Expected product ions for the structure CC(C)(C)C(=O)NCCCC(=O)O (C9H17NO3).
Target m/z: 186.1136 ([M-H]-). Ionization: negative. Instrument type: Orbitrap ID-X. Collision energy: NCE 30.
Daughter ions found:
STRONG, > 30 %: m/z 100.076 [C5H10NO-], 142.123 [C8H16NO-], 186.113 [C9H16NO3-]
WEAK, ≤ 5 %: m/z 41.998 [CNO-], 85.029 [C4H5O2-], 140.108 [C8H14NO-], 168.103 [C9H14NO2-]
